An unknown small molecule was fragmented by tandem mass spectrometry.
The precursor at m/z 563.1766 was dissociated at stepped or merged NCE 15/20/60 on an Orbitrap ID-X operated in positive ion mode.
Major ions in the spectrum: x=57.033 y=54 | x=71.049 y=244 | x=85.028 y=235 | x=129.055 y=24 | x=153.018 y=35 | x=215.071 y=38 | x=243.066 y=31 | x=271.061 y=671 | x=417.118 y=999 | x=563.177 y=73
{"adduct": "[M+H]+", "formula": "C27H30O13", "smiles": "CC1OC(Oc2ccc(-c3coc4cc(OC5OC(C)C(O)C(O)C5O)cc(O)c4c3=O)cc2)C(O)C(O)C1O"}
